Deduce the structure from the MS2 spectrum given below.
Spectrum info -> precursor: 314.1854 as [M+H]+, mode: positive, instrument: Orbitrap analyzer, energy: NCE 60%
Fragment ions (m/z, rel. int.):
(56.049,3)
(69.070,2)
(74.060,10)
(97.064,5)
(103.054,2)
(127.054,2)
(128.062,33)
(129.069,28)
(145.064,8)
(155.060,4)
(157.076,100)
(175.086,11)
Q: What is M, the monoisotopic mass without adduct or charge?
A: 313.1790
Q: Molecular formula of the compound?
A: C18H23N3O2
Q: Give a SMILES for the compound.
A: c1ccc(-c2cc(CN3CCOC4(CCCOC4)C3)[nH]n2)cc1
